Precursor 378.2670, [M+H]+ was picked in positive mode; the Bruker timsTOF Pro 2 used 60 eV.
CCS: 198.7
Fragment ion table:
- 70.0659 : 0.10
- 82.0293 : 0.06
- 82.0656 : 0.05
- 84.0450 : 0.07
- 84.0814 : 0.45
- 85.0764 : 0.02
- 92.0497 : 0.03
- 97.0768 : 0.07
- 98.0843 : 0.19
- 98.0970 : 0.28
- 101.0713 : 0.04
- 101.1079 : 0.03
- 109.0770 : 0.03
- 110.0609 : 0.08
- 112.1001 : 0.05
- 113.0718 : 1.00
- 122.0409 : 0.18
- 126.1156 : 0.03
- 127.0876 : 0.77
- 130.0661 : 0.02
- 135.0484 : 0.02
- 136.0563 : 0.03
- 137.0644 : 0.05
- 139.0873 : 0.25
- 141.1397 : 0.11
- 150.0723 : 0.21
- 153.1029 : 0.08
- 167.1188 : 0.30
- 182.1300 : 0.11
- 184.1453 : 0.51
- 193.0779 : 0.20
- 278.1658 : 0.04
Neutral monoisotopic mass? 377.2591
Precursor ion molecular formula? C20H33FN5O+
Determine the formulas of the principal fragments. 184.1453 C9H18N3O+, 167.1188 C9H15N2O+, 127.0876 C6H11N2O+, 113.0718 C5H9N2O+, 84.0814 C5H10N+
Suggest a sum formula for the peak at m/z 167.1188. C9H15N2O+
Identify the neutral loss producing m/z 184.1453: C11H15FN2
Motif-indicating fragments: 84.0814 = tetrahydropyridinium (piperidine type)
Proposed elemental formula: C20H32FN5O
rdbe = 7
Can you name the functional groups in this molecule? tertiary amine, aniline nitrogen, urea, benzene ring, piperidine, piperazine, aryl fluoride
2D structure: C(C(C)NC(=O)N1CCC(Nc2ccccc2F)CC1)N1CCN(C)CC1
